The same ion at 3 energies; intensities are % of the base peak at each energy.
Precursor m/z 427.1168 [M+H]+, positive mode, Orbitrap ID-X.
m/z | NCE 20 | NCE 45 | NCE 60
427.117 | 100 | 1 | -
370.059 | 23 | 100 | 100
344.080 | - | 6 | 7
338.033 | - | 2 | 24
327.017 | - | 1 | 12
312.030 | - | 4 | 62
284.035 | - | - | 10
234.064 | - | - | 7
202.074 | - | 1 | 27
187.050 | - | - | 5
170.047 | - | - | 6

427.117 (C21H20ClN4O4+) rules the low-energy spectrum, and 370.059 (C18H13ClN3O4+) rules the high-energy one.
Which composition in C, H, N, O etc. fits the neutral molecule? C21H19ClN4O4. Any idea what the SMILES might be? COc1cc2nccc(Oc3ccc(NC(=O)NC4CC4)c(Cl)c3)c2cc1C(N)=O. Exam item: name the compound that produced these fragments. Lenvatinib.
